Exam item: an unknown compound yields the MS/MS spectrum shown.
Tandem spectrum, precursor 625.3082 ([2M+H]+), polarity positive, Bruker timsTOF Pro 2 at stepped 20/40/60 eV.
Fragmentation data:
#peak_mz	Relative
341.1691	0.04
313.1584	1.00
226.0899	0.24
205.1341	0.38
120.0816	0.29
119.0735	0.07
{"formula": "C15H24N2O3S", "smiles": "CC(C)S(=O)(=O)Cc1cccc(NCC(=O)NCCC)c1", "name": "2-({3-[(propane-2-sulfonyl)methyl]phenyl}amino)-N-propylacetamide"}
